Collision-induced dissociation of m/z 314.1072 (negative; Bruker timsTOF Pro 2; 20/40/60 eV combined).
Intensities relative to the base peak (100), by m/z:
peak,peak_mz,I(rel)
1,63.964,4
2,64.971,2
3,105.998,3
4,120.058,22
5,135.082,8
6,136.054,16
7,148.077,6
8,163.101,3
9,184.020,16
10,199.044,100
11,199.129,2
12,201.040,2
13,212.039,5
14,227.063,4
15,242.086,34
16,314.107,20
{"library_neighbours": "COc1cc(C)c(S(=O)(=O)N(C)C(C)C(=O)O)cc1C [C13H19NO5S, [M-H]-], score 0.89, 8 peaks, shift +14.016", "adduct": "[M-H]-", "formula": "C14H21NO5S", "smiles": "N(CC)(C(C)C(=O)O)S(=O)(=O)c1cc(C)c(OC)c(C)c1"}
